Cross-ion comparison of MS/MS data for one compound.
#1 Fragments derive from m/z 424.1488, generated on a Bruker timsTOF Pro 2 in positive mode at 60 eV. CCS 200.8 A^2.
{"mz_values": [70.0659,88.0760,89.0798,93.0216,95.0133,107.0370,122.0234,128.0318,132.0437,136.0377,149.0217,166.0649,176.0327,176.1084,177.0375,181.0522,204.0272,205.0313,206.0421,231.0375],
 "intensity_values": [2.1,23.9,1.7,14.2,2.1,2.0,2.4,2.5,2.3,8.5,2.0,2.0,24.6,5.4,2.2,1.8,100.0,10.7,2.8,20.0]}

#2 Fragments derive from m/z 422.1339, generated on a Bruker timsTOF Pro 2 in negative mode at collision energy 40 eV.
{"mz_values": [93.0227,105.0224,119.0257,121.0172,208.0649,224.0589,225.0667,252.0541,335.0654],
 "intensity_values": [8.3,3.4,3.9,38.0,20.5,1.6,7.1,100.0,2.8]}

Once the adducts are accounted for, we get 423.1415 from 424.1488 as [M+H]+; 423.1412 from 422.1339 as [M-H]-.
Elemental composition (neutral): C20H20F3N3O4. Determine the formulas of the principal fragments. from the [M-H]- precursor, 225.0667 C13H9N2O2-; 121.0172 C6H3NO2-; 105.0224 C6H3NO-. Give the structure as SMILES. O=C(C(NC(=O)c1ccc(OCC(F)(F)F)nc1)c1ccccc1)N1CCOCC1.
